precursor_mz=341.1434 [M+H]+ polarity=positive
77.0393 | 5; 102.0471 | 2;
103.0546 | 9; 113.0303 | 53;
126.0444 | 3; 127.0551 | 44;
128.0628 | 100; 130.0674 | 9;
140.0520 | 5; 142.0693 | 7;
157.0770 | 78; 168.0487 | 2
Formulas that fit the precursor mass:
C18H20N4OS (+1.0 ppm), C14H23ClF6 (-9.2 ppm), C11H21FN4O7 (-9.7 ppm), C7H17F5N8O2 (-9.8 ppm); 60 CHNOPSFCl formulas within 10 ppm
Give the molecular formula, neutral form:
C18H20N4OS
Determine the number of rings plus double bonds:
11
Elucidated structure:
CCCc1nc(C)c(C(=O)NCc2ccc(-c3ccn[nH]3)cc2)s1
MS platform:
Bruker timsTOF Pro 2
Collision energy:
60 eV
Collision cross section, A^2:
191.9
